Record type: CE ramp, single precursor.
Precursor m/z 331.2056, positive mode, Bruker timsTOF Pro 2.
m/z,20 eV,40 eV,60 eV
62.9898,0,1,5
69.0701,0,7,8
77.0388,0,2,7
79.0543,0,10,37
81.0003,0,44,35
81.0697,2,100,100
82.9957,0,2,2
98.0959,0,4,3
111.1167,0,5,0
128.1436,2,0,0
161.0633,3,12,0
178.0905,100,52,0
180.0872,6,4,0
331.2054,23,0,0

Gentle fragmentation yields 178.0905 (C7H16NO2S+) as the main ion, while stronger fragmentation makes 81.0697 (C6H9+) the main ion.
State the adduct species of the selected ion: [M+H]+. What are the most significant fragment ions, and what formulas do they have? 178.0905 C7H16NO2S+, 161.0633 C7H13O2S+, 81.0697 C6H9+, 81.0003 CH5O2S+, 79.0543 C6H7+. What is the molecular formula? C16H30N2O3S. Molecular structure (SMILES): CC1CCC(NC(=O)NC2CCC(S(C)(=O)=O)CC2)CC1C.
